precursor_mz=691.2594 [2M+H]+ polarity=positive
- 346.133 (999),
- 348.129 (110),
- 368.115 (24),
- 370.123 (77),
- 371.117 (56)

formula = C18H20ClN3O2
precursor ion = C36H41Cl2N6O4+
instrument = Bruker timsTOF Pro 2
collision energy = 20 eV
